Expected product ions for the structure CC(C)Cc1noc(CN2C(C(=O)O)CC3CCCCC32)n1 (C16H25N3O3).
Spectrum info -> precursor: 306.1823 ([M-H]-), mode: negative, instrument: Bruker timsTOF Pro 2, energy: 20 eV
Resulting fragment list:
major: 179.120 [C10H15N2O-] 262.193 [C15H24N3O-] 306.185 [C16H24N3O3-]
moderate: 195.114 167.119 161.108 205.099 168.102 [C9H14NO2-] 180.102 [C10H14NO2-]
minor: 223.109 [C11H15N2O3-] 177.103 [C10H13N2O-] 180.119
